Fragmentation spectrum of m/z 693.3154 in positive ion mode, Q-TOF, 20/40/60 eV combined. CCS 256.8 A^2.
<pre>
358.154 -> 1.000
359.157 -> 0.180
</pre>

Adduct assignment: [2M+Na]+. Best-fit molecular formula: C17H22FN3O3.
